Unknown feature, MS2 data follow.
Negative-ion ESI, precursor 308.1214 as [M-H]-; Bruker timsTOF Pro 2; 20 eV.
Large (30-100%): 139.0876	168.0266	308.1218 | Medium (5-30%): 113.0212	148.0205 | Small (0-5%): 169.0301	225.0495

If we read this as [M-H]-, the neutral should be 308.1214 + 1.0073 = 309.1287 Da.
32 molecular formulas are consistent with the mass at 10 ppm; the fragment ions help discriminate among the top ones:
C15H17F2N3O2 -0.7 ppm, 100%
C10H23N5O2S2 -2.1 ppm, 100%
C10H18ClF2N7 +2.1 ppm, 100%
C10H15N9O3 -3.6 ppm, 100%
Both C15H17F2N3O2 and C10H15N9O3 account for the product ions equally. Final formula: C15H17F2N3O2 (-0.7 ppm, RDBE 8).
Going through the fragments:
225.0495 C10H7F2N2O2-, loss of C5H9N
168.0266 C8H4F2NO-, loss of C7H12N2O
148.0205 C8H3FNO-, loss of C7H13FN2O
139.0876 C7H11N2O-, loss of C8H5F2NO
113.0212 C6H3F2-, loss of C9H13N3O2
Cleavage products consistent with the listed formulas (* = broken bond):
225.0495 *C(=O)CN(*)C(=O)NCc1cc(F)ccc1F
168.0266 *C(=O)NCc1cc(F)ccc1F
139.0876 *N1CC(=O)N(CC2CC2)C1
113.0212 *c1cc(F)ccc1F
Hit: 3-(cyclopropylmethyl)-N-[(2,5-difluorophenyl)methyl]-4-oxoimidazolidine-1-carboxamide, C15H17F2N3O2, O=C1CN(C(=O)NCc2cc(F)ccc2F)CN1CC1CC1
